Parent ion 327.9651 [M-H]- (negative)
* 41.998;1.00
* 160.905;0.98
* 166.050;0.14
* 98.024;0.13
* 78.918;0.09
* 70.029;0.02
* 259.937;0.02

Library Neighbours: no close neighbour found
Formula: C12H12BrNO3S
Fragments: 41.998 CNO-
Smiles: CC(O)(CNC(=O)c1cc(Br)cs1)c1ccco1
Instrument: Orbitrap ID-X
Collision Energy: 30% (normalized)
